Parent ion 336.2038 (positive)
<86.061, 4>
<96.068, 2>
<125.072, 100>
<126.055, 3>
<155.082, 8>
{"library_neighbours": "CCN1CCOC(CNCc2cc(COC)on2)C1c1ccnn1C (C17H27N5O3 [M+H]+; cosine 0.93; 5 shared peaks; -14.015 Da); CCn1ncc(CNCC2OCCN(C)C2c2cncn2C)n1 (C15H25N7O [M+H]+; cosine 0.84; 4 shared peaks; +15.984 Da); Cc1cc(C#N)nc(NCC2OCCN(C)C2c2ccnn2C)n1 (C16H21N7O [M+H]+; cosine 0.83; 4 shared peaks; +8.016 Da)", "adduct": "[M+H]+", "formula": "C16H25N5O3", "smiles": "c1(C2C(CNCc3cc(COC)on3)OCCN2C)ccnn1C", "instrument": "Bruker timsTOF Pro 2", "collision_energy": "40 eV", "ccs": "176.7"}
